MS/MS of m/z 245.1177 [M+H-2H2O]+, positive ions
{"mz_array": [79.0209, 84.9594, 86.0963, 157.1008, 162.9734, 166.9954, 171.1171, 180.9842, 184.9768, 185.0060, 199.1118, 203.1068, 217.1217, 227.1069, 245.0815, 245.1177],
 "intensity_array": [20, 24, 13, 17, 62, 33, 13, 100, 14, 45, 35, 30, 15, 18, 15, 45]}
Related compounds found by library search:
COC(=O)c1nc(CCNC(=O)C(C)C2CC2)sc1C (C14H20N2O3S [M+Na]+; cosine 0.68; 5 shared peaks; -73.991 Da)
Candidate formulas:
C11H16F4N4 (+1.6 ppm), C15H20O5 (+1.7 ppm), C12H21FO6 (-2.4 ppm), C9H13FN10 (+2.4 ppm), C8H17F5N4O (-2.5 ppm); 11 CHNOPSFCl formulas within 5 ppm
Composition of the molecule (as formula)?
C15H20O5
Product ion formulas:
227.1069 C15H15O2+; 217.1217 C14H17O2+; 203.1068 C13H15O2+; 199.1118 C14H15O+; 157.1008 C12H13+
Sum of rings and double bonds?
6
Where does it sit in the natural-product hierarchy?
Terpenoids > Sesquiterpenoids > Guaiane sesquiterpenoids
Identify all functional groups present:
lactone; alcohol
Any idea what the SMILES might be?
C=C1C(=O)OC2C1CCC(C)C1(CCC(=O)O1)C2(C)O
Instrument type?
Orbitrap ID-X
Energy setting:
NCE 20
